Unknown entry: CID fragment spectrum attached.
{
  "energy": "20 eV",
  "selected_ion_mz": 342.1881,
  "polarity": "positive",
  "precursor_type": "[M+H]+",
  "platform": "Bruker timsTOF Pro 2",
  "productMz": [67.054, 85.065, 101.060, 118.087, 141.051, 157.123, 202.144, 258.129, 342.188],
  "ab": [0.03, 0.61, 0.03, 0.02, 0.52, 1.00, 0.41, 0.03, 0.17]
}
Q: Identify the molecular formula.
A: C18H25F2NO3
Q: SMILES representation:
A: CC(C)C(OCC1CCCO1)C(=O)NC(C)c1ccc(F)c(F)c1
